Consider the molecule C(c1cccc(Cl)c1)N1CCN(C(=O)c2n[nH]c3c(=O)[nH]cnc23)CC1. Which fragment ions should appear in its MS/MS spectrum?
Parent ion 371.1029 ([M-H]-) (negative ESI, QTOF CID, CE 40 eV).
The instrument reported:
large [30-100%]: 133.004	148.039	161.010 [C6HN4O2-]	328.097	371.102 [C17H16ClN6O2-]
medium [5-30%]: 105.009	106.028	134.023	135.031 [C5H3N4O-]	161.047	176.058 [C7H6N5O-]	190.037 [C7H4N5O2-]	190.073 [C8H8N5O-]	202.073 [C9H8N5O-]	204.052 [C8H6N5O2-]	245.079 [C10H9N6O2-]
small [0-5%]: 90.009	92.024	147.031 [C6H3N4O-]	191.045
Ion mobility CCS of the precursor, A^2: 210.3
